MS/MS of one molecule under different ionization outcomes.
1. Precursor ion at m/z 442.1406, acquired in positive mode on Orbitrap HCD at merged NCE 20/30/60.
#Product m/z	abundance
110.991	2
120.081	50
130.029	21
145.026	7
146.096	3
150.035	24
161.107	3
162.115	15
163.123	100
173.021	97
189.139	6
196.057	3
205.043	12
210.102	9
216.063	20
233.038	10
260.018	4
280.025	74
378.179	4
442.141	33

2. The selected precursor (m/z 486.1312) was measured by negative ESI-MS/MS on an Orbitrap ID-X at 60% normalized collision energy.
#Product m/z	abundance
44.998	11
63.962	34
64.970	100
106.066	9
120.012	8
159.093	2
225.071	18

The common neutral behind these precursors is 441.1333 from 442.1406 as [M+H]+, 441.1330 from 486.1312 as [M+HCOO]-.
formula: C20H22F3N3O3S
fragments: from the [M+H]+ precursor, 280.025 C10H9F3NO3S+; 173.021 C8H4F3O+; 163.123 C10H15N2+; 150.035 C8H5FNO+; 120.081 C8H10N+
smiles: FC(F)(F)c1ccccc1C(=O)NCCS(=O)(=O)N1CCN(c2ccccc2)CC1
